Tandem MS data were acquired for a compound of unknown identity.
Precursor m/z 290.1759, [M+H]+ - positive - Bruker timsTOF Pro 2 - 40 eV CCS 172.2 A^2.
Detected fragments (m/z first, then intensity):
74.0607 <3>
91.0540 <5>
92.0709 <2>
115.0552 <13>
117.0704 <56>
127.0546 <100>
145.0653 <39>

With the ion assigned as [M+H]+, the free molecule has mass 290.1759 - 1.0073 = 289.1686.
12 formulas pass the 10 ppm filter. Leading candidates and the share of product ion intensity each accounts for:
C17H23NO3 +2.9 ppm, 100%
C7H21F2N7O3 +4.3 ppm, 66%
C15H20FN5 -5.7 ppm, 80%
C11H24N5O2P +6.4 ppm, 5%
C10H20FN7O2 +8.2 ppm, 5%
Flag: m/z 92.0709 has no C15H20FN5-derived formula; C17H23NO3 gives C3H10NO2+.
Result: C17H23NO3 explains the most MS/MS signal at +2.9 ppm, RDBE 7.
Assign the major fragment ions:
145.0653 C10H9O+, loss of C7H15NO2
127.0546 C10H7+, loss of C7H17NO3
117.0704 C9H9+, loss of C8H15NO3
115.0552 C9H7+, loss of C8H17NO3
91.0540 C7H7+, loss of C10H17NO3; benzyl/tropylium
Matched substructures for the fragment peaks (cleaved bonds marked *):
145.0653 *C(=O)C1CC1c1ccccc1
117.0704 *C1CC1c1ccccc1
115.0552 *C1CC1c1ccccc1
91.0540 *C(*)c1ccccc1
Record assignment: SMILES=O=C(NCC(O)COCC1CC1)C1CC1c1ccccc1; formula=C17H23NO3
